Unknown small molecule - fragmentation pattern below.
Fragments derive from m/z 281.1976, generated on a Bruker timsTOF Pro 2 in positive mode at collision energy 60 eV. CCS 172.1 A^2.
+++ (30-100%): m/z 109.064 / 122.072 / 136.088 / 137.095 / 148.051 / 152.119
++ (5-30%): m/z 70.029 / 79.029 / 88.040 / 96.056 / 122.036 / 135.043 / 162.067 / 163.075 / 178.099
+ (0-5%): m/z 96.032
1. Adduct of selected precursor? [M+H]+
2. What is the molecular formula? C14H24N4O2
3. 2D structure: CC(C)N(CCO)C(=O)Nc1ccc(C(C)(C)C)nn1
